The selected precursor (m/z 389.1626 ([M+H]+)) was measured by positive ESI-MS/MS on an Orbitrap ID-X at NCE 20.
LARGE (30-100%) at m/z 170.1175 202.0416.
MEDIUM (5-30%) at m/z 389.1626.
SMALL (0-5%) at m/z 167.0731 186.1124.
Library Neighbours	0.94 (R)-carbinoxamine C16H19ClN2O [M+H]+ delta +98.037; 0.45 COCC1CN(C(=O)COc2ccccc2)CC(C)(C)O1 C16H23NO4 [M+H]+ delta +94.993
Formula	C21H25ClN2O3
Rdbe	10
Class	Benzylethers
Smiles	O=C(O)CCCN1CCC(OC(c2ccc(Cl)cc2)c2ccccn2)CC1
Name	Bepotastine
